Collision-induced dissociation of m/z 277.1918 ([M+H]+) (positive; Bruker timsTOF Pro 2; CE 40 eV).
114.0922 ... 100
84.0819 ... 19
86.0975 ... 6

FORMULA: C16H24N2O2
FRAGMENTS: 114.0922 C6H12NO+, 86.0975 C5H12N+, 84.0819 C5H10N+
SMILES: CCc1cc(NC(=O)C2COCCN2CC)ccc1C
